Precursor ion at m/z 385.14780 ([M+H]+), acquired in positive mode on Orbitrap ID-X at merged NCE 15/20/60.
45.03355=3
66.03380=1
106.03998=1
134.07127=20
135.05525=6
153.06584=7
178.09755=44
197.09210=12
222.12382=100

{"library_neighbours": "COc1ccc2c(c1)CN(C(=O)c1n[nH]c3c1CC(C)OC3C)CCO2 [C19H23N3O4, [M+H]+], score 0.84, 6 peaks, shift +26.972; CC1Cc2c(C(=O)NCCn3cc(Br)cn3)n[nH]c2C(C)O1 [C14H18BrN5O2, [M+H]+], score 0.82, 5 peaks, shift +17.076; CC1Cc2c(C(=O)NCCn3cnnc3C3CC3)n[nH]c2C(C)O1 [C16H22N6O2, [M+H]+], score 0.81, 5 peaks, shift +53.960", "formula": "C17H19F3N4O3", "precursor_ion": "C17H20F3N4O3+", "groups": "amide; pyridine; pyrazole; trifluoromethyl", "smiles": "CC1Cc2c(C(=O)NCCOc3ncccc3C(F)(F)F)n[nH]c2C(C)O1"}
